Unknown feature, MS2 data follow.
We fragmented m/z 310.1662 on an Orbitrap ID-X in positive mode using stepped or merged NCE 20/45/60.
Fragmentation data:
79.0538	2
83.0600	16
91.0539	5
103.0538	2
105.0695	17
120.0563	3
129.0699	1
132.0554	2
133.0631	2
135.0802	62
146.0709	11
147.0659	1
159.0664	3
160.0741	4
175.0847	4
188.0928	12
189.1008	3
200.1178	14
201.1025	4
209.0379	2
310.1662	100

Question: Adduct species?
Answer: [M+H]+
Question: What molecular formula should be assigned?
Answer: C17H19N5O
Question: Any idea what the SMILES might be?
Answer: COc1cccc(CCNc2cc(-n3ccnc3C)ncn2)c1
